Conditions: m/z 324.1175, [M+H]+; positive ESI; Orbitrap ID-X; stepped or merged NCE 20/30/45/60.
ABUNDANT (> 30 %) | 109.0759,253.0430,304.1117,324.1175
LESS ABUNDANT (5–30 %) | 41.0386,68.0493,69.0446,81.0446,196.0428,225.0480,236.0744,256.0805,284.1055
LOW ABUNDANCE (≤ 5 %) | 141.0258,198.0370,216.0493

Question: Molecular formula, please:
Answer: C13H12F3N7
Question: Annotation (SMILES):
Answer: n1c(N2CC(Cn3ccnc3)C2)ccc2nnc(C(F)(F)F)n12
